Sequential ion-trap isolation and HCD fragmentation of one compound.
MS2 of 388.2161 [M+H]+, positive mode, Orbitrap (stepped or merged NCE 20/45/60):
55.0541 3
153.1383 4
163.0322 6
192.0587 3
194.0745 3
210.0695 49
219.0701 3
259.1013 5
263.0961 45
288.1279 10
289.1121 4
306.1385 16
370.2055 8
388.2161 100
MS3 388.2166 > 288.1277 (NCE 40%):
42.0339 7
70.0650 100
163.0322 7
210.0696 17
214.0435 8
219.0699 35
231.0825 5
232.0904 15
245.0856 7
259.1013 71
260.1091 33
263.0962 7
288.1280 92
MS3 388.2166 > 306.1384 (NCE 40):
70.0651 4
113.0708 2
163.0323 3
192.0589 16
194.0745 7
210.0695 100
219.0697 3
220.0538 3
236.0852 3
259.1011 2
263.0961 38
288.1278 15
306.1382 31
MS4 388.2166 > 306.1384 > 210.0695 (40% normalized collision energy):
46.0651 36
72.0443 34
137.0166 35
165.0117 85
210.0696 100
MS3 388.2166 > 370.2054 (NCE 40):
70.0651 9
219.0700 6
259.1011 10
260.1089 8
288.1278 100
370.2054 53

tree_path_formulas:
C20H30N5OS+ -(C6H12O)-> C14H18N5S+
C20H30N5OS+ -(C6H10)-> C14H20N5OS+
C20H30N5OS+ -(H2O)-> C20H28N5S+
Formula	C20H29N5OS
Smiles	c12csc(C)c1c(N(C)C)nc(C(=O)N1CCN(C3CCCCC3)CC1)n2
Name	2-(4-CYCLOHEXYLPIPERAZINE-1-CARBONYL)-N,N,5-TRIMETHYLTHIENO[3,4-D]PYRIMIDIN-4-AMINE
